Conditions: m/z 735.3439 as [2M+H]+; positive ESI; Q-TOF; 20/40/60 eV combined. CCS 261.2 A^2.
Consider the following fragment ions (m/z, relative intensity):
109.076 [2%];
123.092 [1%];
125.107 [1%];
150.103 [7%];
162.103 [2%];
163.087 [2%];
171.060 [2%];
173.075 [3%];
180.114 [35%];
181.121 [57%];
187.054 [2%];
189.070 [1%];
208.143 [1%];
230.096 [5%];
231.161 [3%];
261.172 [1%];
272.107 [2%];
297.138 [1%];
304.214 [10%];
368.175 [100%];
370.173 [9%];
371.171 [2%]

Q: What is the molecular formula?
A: C16H25N5O3S
Q: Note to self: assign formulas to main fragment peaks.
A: 368.175 C16H26N5O3S+; 230.096 C9H16N3O2S+; 180.114 C9H14N3O+; 150.103 C8H12N3+
Q: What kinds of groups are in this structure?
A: sulfonamide; morpholine; imidazole; pyrazole
Q: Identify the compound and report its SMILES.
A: CCn1cc(C2CN(S(=O)(=O)c3cn(CC(C)C)cn3)CCO2)cn1
